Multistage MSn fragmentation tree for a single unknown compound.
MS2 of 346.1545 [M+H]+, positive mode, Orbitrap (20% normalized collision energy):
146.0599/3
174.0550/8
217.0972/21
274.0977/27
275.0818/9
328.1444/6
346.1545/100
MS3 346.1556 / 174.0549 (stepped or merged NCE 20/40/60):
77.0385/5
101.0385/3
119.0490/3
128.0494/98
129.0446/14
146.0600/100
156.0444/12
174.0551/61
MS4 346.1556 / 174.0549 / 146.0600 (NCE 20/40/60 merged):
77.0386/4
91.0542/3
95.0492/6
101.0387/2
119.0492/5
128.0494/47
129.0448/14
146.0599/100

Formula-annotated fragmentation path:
C21H20N3O2+, minus C11H12N2 gives C10H8NO2+, minus CO gives C9H8NO+
Q: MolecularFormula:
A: C21H19N3O2
Q: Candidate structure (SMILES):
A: CCC1COC(c2ccccc2NC(=O)c2ccc3ccccc3n2)=N1
